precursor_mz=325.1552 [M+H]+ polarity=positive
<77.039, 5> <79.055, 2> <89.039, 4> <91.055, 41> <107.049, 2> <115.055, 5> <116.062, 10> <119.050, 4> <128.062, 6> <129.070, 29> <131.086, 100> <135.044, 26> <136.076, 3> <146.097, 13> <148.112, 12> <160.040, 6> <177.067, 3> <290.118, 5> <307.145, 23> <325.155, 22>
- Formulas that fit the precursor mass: C19H20N2O3 (+1.6 ppm), C17H17FN6 (-6.0 ppm), C15H26ClFO4 (-7.5 ppm), C12H25FN4OS2 (+7.8 ppm), C16H24N2O3S (-8.8 ppm); 42 CHNOPSFCl formulas within 10 ppm
- Identify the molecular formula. C19H20N2O3
- Composition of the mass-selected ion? C19H21N2O3+
- Tentative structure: O=C(NCc1cccc(C(=O)O)c1)NCC1CCc2ccccc21
- Which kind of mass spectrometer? Bruker timsTOF Pro 2
- CE: 20/40/60 eV combined
- Collision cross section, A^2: 173.1
